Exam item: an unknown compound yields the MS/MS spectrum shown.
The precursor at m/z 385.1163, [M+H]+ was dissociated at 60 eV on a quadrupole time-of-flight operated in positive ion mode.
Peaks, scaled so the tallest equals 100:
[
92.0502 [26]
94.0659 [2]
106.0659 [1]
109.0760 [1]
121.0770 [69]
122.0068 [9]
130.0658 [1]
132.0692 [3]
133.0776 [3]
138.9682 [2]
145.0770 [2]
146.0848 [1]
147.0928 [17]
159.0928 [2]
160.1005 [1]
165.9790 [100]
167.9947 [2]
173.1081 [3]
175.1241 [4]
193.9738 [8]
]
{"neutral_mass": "384.1079", "fragments": "165.9790 C7H4NS2+; 121.0770 C7H9N2+; 92.0502 C6H6N+", "formula": "C19H20N4OS2", "rdbe": "12", "groups": "amide; aniline nitrogen; pyridine; piperidine; thiophene; thiazole", "smiles": "Cc1cccc(N2CCC(NC(=O)c3cnc(-c4ccsc4)s3)CC2)n1", "name": "N-[1-(6-methylpyridin-2-yl)piperidin-4-yl]-2-(thiophen-3-yl)-1,3-thiazole-5-carboxamide"}
